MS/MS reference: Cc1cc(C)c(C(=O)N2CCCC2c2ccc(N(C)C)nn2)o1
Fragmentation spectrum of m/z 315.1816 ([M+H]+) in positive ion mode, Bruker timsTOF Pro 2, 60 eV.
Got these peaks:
ions <- data.frame(productMz = c(118.0531, 132.0684, 161.0952, 123.0446, 133.0755, 160.0875, 131.0608, 91.0544, 132.0813, 106.0652, 176.1192, 77.0389),
  abundance = c(100, 95, 89, 82, 74, 73, 73, 62, 54, 53, 49, 46),
  ann = c("C7H6N2+", "C8H8N2+", NA, "C7H7O2+", "C8H9N2+", "C9H10N3+", "C8H7N2+", NA, "C9H10N+", "C7H8N+", "C10H14N3+", "C6H5+"))
Collision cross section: 176.9
